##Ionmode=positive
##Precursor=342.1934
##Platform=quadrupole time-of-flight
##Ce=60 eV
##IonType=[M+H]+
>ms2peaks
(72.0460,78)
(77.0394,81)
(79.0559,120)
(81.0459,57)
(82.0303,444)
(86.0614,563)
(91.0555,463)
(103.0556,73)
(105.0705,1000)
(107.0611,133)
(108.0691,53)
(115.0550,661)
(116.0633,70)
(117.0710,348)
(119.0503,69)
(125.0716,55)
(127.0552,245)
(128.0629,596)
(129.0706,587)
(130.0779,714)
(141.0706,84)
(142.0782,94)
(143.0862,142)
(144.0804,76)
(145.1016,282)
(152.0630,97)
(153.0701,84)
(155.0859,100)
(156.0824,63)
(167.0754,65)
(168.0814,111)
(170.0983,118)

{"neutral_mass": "341.1852", "precursor_ion": "C18H24N5O2+", "fragments": "130.0779 C10H10+, 129.0706 C10H9+, 128.0629 C10H8+, 115.0550 C9H7+, 105.0705 C8H9+", "diagnostic_ions": "91.0555 = benzyl/tropylium", "formula": "C18H23N5O2", "rdbe": "10", "groups": "amide, benzene ring, pyrrolidine", "smiles": "Cc1ccccc1C1CCN(C(=O)c2cn(CC(=O)N(C)C)nn2)C1", "name": "N,N-dimethyl-2-{4-[3-(2-methylphenyl)pyrrolidine-1-carbonyl]-1H-1,2,3-triazol-1-yl}acetamide"}
